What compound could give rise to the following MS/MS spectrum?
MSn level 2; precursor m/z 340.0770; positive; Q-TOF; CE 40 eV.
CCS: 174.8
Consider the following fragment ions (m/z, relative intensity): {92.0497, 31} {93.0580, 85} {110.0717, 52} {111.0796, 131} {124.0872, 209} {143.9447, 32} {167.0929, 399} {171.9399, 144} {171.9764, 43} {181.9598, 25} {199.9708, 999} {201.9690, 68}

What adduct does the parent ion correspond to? [M+H]+
Best-fit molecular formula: C13H18BrN5O
Structure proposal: CCn1cc(Br)cc1C(=O)NCC(C)c1nncn1C
